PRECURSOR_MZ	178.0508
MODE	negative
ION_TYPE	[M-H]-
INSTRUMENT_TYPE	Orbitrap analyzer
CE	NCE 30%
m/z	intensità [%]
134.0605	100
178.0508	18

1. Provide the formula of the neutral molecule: C9H9NO3
2. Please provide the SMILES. O=C(O)CNC(=O)c1ccccc1
3. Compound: Hippuric acid
4. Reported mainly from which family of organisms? Hominidae
